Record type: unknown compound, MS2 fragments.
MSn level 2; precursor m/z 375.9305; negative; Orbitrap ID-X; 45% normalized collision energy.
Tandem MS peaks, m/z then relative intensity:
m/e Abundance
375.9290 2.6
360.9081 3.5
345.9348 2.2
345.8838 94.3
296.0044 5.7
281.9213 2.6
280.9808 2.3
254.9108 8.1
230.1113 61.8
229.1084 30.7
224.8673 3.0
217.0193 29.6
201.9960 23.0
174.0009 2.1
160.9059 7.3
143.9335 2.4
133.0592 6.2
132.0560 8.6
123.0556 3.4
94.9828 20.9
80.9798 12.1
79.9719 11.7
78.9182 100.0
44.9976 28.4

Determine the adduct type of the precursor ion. [M-H]-
State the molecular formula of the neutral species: C12H12BrNO4S2
What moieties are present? methoxy; aniline nitrogen; sulfonamide; benzene ring; thiophene; aryl bromide
Write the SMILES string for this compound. COc1ccc(OC)c(NS(=O)(=O)c2ccc(Br)s2)c1
Molecule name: 5-bromo-N-(2,5-dimethoxyphenyl)thiophene-2-sulfonamide
